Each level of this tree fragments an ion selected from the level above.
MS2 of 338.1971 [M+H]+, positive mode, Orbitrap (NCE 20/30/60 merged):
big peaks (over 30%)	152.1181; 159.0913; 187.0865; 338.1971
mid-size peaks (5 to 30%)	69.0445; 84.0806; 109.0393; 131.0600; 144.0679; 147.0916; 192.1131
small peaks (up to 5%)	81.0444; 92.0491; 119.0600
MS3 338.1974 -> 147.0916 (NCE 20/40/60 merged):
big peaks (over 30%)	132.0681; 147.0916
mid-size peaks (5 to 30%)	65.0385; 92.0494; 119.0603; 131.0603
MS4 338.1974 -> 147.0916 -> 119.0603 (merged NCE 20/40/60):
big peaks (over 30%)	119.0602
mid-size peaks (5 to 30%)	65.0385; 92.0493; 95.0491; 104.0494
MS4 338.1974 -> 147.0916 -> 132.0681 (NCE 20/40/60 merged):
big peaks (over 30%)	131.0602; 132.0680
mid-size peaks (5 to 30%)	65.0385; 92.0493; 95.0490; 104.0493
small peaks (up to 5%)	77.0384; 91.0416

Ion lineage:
C19H24N5O+ -(C10H13N3O)-> C9H11N2+ -(C2H4)-> C7H7N2+
C19H24N5O+ -(C10H13N3O)-> C9H11N2+ -(CH3)-> C8H8N2+
Q: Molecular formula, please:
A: C19H23N5O
Q: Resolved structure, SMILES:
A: CCc1nc2ccccc2n1CC(=O)N1CCCCC1c1ncc[nH]1
